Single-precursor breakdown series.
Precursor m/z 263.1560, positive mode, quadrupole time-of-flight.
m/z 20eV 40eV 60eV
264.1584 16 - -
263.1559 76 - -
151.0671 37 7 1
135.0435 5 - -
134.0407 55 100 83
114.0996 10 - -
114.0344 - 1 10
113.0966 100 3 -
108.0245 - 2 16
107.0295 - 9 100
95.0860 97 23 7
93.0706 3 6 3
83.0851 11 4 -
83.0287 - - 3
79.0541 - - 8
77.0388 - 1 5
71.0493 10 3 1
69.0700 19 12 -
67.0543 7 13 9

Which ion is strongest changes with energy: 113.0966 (C7H13O+) at the low end, 107.0295 (C7H4F+) at the high end.
1. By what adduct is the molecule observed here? [M+H]+
2. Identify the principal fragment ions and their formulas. 151.0671 C8H8FN2+; 134.0407 C8H5FN+; 113.0966 C7H13O+; 107.0295 C7H4F+; 95.0860 C7H11+; 83.0851 C6H11+; 69.0700 C5H9+; 67.0543 C5H7+
3. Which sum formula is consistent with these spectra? C15H19FN2O
4. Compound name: 2-fluoro-5-({[1-(oxan-4-yl)ethyl]amino}methyl)benzonitrile
5. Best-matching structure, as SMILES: CC(NCc1ccc(F)c(C#N)c1)C1CCOCC1
